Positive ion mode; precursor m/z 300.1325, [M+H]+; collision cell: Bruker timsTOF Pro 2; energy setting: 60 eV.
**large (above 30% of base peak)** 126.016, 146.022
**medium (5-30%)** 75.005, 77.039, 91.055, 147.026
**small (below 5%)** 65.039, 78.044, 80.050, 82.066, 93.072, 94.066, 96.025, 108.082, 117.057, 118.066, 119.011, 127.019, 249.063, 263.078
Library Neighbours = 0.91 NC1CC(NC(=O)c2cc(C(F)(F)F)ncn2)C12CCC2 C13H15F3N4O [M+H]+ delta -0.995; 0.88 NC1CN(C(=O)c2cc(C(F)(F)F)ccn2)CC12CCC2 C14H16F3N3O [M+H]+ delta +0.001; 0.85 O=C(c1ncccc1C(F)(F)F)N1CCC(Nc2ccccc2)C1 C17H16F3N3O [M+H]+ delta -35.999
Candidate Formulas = C10H22ClN3O5 (+1.4 ppm), C14H16F3N3O (+2.3 ppm), C8H18FN5O6 (+3.7 ppm), C8H19ClFN7O2 (-6.9 ppm), C11H17N5O5 (+7.5 ppm); 33 CHNOPSFCl formulas within 10 ppm
Formula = C14H16F3N3O
Fragments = 146.022 C6H3F3N+, 91.055 C7H7+, 77.039 C6H5+
Smiles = NC1CC(NC(=O)c2cc(C(F)(F)F)ccn2)C12CCC2
